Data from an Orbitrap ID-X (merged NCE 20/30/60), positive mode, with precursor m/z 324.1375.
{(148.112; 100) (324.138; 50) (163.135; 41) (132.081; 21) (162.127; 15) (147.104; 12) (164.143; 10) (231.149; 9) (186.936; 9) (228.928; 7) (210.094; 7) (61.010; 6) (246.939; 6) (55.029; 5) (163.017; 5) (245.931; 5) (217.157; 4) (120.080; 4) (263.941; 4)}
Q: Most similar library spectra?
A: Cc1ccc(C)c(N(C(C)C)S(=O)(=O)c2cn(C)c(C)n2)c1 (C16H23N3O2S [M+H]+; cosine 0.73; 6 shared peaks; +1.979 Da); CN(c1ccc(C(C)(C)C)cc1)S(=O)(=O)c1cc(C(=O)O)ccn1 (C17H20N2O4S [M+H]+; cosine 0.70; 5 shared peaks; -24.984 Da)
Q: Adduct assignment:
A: [M+H]+
Q: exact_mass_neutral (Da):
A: 323.1304
Q: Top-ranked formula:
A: C15H21N3O3S
Q: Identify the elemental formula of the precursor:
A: C15H22N3O3S+
Q: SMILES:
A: Cc1onc(N)c1S(=O)(=O)N(C)c1ccc(C(C)(C)C)cc1
